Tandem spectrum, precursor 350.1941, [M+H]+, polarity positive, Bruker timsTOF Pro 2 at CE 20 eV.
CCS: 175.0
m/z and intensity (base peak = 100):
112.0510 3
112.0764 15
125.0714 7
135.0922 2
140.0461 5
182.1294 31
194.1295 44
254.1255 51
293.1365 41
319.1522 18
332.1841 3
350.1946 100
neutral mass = 349.1862
candidate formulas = C17H26F3NO3 (+1.0 ppm), C15H23N7O3 (+1.7 ppm), C9H25F2N7O5 (-4.9 ppm), C10H23F4N7O2 (+5.4 ppm), C12H27N7O3S (-8.0 ppm); 33 CHNOPSFCl formulas within 10 ppm
formula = C15H23N7O3
fragments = 293.1365 C12H17N6O3+, 254.1255 C10H16N5O3+, 194.1295 C10H16N3O+
smiles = CN1CCOC(CNC(=O)Cn2ncn(C)c2=O)C1c1ccnn1C
